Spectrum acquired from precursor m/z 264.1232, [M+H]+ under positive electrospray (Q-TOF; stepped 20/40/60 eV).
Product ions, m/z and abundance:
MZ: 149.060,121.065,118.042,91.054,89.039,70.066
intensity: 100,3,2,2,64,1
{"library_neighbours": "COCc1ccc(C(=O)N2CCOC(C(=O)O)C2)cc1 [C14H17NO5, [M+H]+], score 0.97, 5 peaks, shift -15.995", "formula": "C14H17NO4", "smiles": "COCc1ccc(C(=O)N2CCCC2C(=O)O)cc1"}
